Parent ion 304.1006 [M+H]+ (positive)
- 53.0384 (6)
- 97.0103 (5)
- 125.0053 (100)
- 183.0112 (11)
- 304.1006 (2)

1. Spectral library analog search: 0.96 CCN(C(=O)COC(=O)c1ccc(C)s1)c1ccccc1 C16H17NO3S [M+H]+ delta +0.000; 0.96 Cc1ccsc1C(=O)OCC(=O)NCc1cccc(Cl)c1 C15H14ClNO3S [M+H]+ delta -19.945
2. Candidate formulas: C9H17N7OS2 (-0.9 ppm), C16H17NO3S (+1.3 ppm), C11H24Cl2NO2P (+3.8 ppm), C17H10FN5 (+4.3 ppm), C12H16F2N3O2P (-4.9 ppm); 22 CHNOPSFCl formulas within 5 ppm
3. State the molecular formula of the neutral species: C16H17NO3S
4. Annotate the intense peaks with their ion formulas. 183.0112 C8H7O3S+, 125.0053 C6H5OS+, 97.0103 C5H5S+
5. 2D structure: Cc1ccc(C(=O)OCC(=O)NCCc2ccccc2)s1
6. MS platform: Orbitrap ID-X
7. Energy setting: NCE 15/20/60 merged
